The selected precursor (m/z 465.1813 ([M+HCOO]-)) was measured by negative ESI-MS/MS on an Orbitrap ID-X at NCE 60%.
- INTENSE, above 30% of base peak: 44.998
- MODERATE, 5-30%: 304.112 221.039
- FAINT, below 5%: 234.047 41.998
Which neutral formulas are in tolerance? C20H28N4O4S (-0.1 ppm), C28H24N2O2 (-1.6 ppm), C19H32O8S (+3.1 ppm), C15H23F3N8O3 (-3.4 ppm); 74 CHNOPSFCl formulas within 5 ppm
Formula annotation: C20H28N4O4S
Annotate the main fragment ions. 304.112 C15H18N3O2S-; 221.039 C10H9N2O2S-
Structure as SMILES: S1(=O)(=O)N=C(N2CCC(NC(=O)NCCCOC)CC2)C(C)=C1c1ccccc1
Annotated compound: 1-(3-METHOXYPROPYL)-3-[1-(4-METHYL-1,1-DIOXIDO-5-PHENYL-3-ISOTHIAZOLYL)-4-PIPERIDINYL]UREA
